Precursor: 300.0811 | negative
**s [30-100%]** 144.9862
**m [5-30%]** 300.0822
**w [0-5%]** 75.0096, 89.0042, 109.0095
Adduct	[M-H]-
Candidate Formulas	C14H17ClFNO3 (+0.9 ppm), C13H9F2N7 (-1.2 ppm), C17H16ClNO2 (+4.7 ppm), C15H12FN3O3 (+7.0 ppm), C11H11N9S (+8.5 ppm); 44 CHNOPSFCl formulas within 10 ppm
Formula	C14H17ClFNO3
Precursor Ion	C14H16ClFNO3-
Smiles	CC(CO)(NC(=O)COc1ccc(Cl)c(F)c1)C1CC1
Instrument	Bruker timsTOF Pro 2
Collision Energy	20/40/60 eV combined
Ccs	166.7
